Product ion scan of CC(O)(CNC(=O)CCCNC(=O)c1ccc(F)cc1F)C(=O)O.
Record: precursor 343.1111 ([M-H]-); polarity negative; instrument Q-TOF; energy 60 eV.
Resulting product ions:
{"mz_array": [72.044, 73.008, 84.046, 93.015, 100.041, 113.021, 118.051], "intensity_array": [24, 141, 27, 1000, 50, 417, 166]}
Collision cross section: 173.4
